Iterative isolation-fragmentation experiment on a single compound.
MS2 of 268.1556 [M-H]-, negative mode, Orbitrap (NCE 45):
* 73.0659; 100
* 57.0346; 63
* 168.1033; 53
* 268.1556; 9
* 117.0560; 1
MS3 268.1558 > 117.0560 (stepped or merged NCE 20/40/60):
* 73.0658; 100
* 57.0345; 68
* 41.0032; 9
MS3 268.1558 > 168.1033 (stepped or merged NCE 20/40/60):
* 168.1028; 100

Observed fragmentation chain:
C14H22NO4- -(C5H8O2)-> C9H14NO2-
Question: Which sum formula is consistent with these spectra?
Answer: C14H23NO4
Question: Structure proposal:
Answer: CC(C)(C)OC(=O)N1CC(C(=O)O)C2(CCCC2)C1
